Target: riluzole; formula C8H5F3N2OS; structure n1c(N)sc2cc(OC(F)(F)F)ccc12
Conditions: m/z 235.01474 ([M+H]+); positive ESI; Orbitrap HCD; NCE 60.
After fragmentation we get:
68.99445 [121], 83.02890 [164], 96.00258 [166], 111.01346 [192], 122.00562 [258], 123.01350 [80], 123.99747 [184], 127.00095 [204], 138.02433 [999], 149.01856 [180], 150.02433 [361], 164.03151 [411], 166.01926 [796], 192.99266 [198], 208.00360 [222], 235.01433 [268]
